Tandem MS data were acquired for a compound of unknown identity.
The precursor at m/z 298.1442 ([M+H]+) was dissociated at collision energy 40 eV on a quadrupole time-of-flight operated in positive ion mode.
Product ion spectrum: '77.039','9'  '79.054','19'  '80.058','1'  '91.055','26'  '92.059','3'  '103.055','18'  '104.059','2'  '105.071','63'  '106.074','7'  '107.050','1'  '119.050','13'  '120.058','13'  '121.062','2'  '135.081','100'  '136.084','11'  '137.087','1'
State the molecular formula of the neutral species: C18H19NO3
Best-matching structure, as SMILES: COc1ccc(CCNC(=O)C2Cc3ccccc3O2)cc1
Which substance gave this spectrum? N-[2-(4-methoxyphenyl)ethyl]-2,3-dihydro-1-benzofuran-2-carboxamide
